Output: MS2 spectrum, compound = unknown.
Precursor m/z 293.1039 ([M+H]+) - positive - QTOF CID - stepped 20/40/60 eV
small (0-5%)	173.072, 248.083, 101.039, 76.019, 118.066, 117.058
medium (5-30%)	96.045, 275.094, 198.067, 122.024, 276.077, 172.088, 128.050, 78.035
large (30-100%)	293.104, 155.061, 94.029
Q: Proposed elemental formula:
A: C16H12N4O2
Q: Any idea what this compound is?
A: N-{[2,3'-bipyridin]-6'-yl}-5-hydroxypyridine-3-carboxamide
Q: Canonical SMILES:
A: O=C(Nc1ccc(-c2ccccn2)cn1)c1cncc(O)c1
